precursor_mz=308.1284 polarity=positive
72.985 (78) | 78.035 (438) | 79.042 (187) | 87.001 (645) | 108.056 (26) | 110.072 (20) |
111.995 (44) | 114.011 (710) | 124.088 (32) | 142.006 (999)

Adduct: [M+H]+
Formula: C14H18ClN5O
Smiles: Cc1cc(N2CCN(C(=O)c3cc(Cl)cn3C)CC2)n[nH]1
Instrument: Bruker timsTOF Pro 2
Collision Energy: 60 eV
Ccs: 172.1
